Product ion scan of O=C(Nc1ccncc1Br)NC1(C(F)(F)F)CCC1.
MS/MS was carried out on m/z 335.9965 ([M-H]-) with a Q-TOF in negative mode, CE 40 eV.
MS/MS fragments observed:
78.9182=0.10 (Br-),91.0294=0.46 (C5H3N2-),170.9563=1.00 (C5H4BrN2-)
Collision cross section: 181.1
